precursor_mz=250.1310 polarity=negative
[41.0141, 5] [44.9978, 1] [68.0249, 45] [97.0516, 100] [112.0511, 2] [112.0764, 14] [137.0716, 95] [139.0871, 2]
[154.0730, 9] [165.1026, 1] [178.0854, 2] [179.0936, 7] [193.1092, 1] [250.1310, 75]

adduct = [M-H]-
candidate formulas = C11H17N5O2 (+0.2 ppm), C11H25NOS2 (+2.1 ppm), C6H18ClN9 (+3.6 ppm), C8H18FN5O3 (-4.3 ppm)
formula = C11H17N5O2
rdbe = 6
smiles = CNC(=O)Cn1cnc(NC(=O)CCC2CC2)n1
instrument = Orbitrap ID-X
collision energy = NCE 20
